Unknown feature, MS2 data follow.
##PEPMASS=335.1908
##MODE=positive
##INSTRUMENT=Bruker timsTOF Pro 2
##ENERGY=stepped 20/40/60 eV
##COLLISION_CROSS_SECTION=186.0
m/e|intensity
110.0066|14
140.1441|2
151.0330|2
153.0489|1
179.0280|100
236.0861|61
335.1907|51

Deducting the [M+H]+ adduct from the precursor gives 335.1908 - 1.0073 = 334.1835 Da.
There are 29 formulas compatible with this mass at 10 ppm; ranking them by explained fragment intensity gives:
C17H26N4OS +2.4 ppm, 100%
C14H24F2N4O3 +5.6 ppm, 100%
C10H23FN10S +7.0 ppm, 100%
While C17H26N4OS and C14H24F2N4O3 explain an equal share of the peaks, the assignment goes to C17H26N4OS (+2.4 ppm, RDBE 7).
Peak-by-peak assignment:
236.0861 C11H14N3OS+, loss of C6H13N
179.0280 C8H7N2OS+, loss of C9H20N2
Likely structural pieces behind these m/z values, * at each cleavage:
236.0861 *C(C)CNC(=O)c1cc2c(C)nn(C)c2s1
179.0280 *C(=O)c1cc2c(C)nn(C)c2s1
We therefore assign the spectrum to Cc1nn(C)c2sc(C(=O)NCC(C)N3CCC(C)CC3)cc12, a compound of formula C17H26N4OS.
